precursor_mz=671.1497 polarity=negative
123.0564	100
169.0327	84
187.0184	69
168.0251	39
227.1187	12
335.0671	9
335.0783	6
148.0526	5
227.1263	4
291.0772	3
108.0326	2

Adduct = [2M-H]-
Formula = C15H16N2O5S
Fragments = 187.0184 C6H7N2O3S-; 169.0327 C8H9O2S-; 123.0564 C6H7N2O-
Smiles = c1(NS(=O)(=O)c2cc(C(=O)O)c(C)cc2C)ccc(=O)n(C)c1
Instrument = Bruker timsTOF Pro 2
Collision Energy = 60 eV
Ccs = 241.8
